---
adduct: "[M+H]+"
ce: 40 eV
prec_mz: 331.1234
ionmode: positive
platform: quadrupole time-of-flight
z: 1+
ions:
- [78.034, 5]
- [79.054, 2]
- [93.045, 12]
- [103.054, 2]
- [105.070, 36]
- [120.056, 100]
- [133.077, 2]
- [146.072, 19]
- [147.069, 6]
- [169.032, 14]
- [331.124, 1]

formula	C16H18N4O2S
groups	sulfonamide; benzene ring; pyridine
smiles	Cc1ccc(S(=O)(=O)NC(C)c2nnc3ccccn23)cc1C
